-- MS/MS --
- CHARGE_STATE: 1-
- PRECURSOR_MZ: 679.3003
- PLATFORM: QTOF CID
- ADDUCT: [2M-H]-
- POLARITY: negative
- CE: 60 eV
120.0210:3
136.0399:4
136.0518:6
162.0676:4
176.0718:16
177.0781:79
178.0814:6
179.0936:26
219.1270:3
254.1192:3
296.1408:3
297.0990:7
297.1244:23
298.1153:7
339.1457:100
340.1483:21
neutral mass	340.1535
formula	C18H20N4O3
precursor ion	C36H39N8O6-
fragments	339.1457 C18H19N4O3-; 297.0990 C15H13N4O3-; 179.0936 C8H11N4O-; 177.0781 C8H9N4O-; 176.0718 C10H10NO2-; 162.0676 C8H8N3O-; 136.0518 C6H6N3O-; 136.0399 C7H6NO2-
smiles	C=CCOc1ccccc1C(=O)N1CCC(c2cc(O)nc(N)n2)C1
